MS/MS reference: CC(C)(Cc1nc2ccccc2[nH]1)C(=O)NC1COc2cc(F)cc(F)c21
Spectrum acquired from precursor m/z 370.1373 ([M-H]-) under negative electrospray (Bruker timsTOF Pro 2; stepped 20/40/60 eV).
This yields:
mz 129.016 intens 421, mz 130.054 intens 102, mz 143.031 intens 575, mz 170.043 intens 478, mz 171.093 intens 60, mz 198.104 intens 179, mz 216.115 intens 131, mz 370.137 intens 999
